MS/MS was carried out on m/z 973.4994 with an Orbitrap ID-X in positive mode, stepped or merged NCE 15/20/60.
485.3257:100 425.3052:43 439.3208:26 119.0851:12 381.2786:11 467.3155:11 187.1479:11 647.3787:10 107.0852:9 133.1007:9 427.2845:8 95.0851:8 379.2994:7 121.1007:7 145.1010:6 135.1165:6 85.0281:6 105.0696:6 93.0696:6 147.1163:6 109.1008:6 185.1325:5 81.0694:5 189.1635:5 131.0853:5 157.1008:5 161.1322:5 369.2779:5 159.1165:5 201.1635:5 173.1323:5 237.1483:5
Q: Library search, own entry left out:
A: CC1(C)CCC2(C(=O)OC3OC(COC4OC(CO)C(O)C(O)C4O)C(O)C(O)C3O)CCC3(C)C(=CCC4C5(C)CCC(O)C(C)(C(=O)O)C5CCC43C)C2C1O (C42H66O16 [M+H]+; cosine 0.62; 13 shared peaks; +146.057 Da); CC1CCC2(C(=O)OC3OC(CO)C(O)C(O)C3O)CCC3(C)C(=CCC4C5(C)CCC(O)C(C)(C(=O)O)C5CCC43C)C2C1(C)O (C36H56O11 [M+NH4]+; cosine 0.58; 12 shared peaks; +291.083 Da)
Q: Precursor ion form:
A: [M+H]+
Q: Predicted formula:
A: C48H76O20
Q: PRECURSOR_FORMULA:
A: C48H77O20+
Q: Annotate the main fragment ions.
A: 647.3787 C36H55O10+, 485.3257 C30H45O5+, 467.3155 C30H43O4+, 439.3208 C29H43O3+, 237.1483 C14H21O3+, 85.0281 C4H5O2+, 81.0694 C6H9+
Q: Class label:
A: Lipids and lipid-like molecules / Steroids and steroid derivatives
Q: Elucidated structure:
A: C1(OC2C(CO)OC(OCC3OC(OC(=O)C45CCC(C(=C)C)C4C4CC(O)C6C7(C)C(CC(=O)O)OC(C)(C)C7CCC6(C)C4(C)CC5)C(O)C(O)C3O)C(O)C2O)OC(C)C(O)C(O)C1O
Q: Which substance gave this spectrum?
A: Isochiisanoside
Q: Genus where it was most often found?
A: Eleutherococcus
